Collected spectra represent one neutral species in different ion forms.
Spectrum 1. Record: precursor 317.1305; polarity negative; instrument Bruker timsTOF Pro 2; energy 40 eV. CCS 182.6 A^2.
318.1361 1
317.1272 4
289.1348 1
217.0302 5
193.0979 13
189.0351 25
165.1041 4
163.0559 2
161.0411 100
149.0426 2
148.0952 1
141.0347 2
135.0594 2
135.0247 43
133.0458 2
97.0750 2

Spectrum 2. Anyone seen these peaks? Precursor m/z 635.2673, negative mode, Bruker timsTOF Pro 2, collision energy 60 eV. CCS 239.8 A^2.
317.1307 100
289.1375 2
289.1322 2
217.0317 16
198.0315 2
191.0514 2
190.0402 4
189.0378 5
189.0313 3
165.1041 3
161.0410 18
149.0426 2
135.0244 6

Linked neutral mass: 318.1378 from 317.1305 as [M-H]-, 318.1373 from 635.2673 as [2M-H]-
FORMULA	C17H19FN2O3
FRAGMENTS	from the [2M-H]- precursor, 317.1307 C17H18FN2O3-, 161.0410 C10H6FO-
SMILES	C1CC(N)CN(C(=O)c2ccc(COc3ccc(F)cc3)o2)C1
